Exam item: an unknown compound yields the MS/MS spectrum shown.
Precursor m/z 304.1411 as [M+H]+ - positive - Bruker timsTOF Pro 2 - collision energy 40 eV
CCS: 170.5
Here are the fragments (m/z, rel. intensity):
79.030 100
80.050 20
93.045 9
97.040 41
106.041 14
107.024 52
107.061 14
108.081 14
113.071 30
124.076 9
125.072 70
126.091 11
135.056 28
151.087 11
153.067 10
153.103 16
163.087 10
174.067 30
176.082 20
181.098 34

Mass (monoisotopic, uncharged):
303.1331
Q: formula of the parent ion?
C14H18N5O3+
Major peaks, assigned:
181.098 C9H13N2O2+, 125.072 C6H9N2O+, 107.024 C5H3N2O+, 97.040 C4H5N2O+, 79.030 C4H3N2+
Propose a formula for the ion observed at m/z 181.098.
C9H13N2O2+
Going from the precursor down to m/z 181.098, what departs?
C5H5N3O
What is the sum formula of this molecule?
C14H17N5O3
Ring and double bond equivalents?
9
Substructures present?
amide; pyrazole
Connectivity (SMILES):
CCn1cc(OC2COCC2NC(=O)c2cnccn2)cn1
Which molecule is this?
N-[(3S,4S)-4-[(1-ethyl-1H-pyrazol-4-yl)oxy]oxolan-3-yl]pyrazine-2-carboxamide
